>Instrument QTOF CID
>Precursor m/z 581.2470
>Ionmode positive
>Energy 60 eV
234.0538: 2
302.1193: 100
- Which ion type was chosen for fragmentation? [2M+Na]+
- What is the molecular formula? C15H21NO2S
- Assign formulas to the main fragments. 302.1193 C15H21NNaO2S+
- What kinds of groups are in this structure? amide; alcohol; thioether; benzene ring
- Compound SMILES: C1(Sc2ccc(C)cc2C(=O)NCCO)CCCC1
